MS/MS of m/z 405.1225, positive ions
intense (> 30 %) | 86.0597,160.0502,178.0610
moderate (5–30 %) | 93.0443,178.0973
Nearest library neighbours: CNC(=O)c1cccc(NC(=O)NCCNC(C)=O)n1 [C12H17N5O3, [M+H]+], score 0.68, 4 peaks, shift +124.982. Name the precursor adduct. [M+H]+. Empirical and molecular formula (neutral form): C18H20N4O5S. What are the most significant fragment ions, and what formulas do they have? 178.0610 C8H8N3O2+, 160.0502 C8H6N3O+, 86.0597 C4H8NO+. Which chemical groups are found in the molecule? sulfonamide; benzene ring; pyridine; morpholine. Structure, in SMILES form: O=c1n(CCOc2ccccc2)nc2ccc(S(=O)(=O)N3CCOCC3)cn12. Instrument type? Orbitrap ID-X. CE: NCE 60%.
